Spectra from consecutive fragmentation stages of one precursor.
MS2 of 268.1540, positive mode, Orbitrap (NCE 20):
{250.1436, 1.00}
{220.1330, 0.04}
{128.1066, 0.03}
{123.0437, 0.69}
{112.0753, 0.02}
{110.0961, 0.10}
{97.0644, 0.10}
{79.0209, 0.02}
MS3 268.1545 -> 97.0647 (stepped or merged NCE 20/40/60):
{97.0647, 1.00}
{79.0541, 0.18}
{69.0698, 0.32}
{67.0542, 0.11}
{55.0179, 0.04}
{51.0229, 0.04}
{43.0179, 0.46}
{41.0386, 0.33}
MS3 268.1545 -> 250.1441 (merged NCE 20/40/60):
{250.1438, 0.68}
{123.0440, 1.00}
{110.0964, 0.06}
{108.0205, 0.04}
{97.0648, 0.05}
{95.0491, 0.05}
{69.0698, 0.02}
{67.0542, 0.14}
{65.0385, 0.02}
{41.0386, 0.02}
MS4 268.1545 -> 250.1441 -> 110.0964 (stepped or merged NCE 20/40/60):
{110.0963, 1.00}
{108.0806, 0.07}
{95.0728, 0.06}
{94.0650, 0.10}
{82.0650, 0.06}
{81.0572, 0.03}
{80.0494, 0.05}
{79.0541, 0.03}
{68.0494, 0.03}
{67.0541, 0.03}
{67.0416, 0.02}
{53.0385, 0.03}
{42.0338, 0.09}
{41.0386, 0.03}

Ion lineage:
C14H22NO4+ -(C8H13NO3)-> C6H9O+
C14H22NO4+ -(H2O)-> C14H20NO3+ -(C7H8O3)-> C7H12N+
How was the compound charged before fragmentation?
[M+H]+
Which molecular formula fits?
C14H21NO4
Please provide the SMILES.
CCc1occc1C(=O)N(C)CC1(O)CCOCC1
